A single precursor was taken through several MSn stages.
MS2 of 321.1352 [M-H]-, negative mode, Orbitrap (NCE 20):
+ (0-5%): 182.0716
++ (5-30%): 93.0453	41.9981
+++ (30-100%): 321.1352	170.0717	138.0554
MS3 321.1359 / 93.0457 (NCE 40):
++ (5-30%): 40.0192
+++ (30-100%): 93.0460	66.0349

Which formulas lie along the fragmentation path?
C18H17N4O2-, minus C13H12N2O2 gives C5H5N2-
1. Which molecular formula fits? C18H18N4O2
2. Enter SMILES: Cc1cc(C(=O)N2CCc3[nH]cnc3C2c2cccnc2)oc1C
